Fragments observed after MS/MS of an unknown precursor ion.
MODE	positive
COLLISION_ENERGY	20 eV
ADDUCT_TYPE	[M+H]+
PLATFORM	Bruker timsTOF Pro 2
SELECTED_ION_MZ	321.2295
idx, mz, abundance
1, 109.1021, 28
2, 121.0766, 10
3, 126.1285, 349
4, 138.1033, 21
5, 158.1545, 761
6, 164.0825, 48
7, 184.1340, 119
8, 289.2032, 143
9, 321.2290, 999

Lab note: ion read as [M+H]+, so M = 321.2295 - 1.0073 = 320.2222 Da.
Against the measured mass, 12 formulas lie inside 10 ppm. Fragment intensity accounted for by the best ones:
C14H29FN4O3 -0.5 ppm, 95%
C10H28N10S +1.0 ppm, 86%
C15H33N2O3P -2.0 ppm, 96%
C17H28N4O2 +3.1 ppm, 100%
C10H25FN10O +7.9 ppm, 96%
Note: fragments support C17H28N4O2 best. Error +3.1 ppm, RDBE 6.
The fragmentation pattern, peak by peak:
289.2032 C16H25N4O+, loss of methanol (CH4O)
184.1340 C10H18NO2+, loss of C7H11N3
164.0825 C8H10N3O+, loss of C9H19NO
158.1545 C9H20NO+, loss of C8H9N3O
126.1285 C8H16N+, loss of C9H13N3O2
Substructure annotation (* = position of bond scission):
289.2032 *CC1(CCC)CCCN1C(=O)NC1CCc2[nH]ncc2C1
184.1340 *C(=O)N1CCCC1(CCC)COC
164.0825 *C(=O)NC1CCc2[nH]ncc2C1
158.1545 *N1CCCC1(CCC)COC
The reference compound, CCCC1(COC)CCCN1C(=O)NC1CCc2[nH]ncc2C1, has the formula C17H28N4O2.
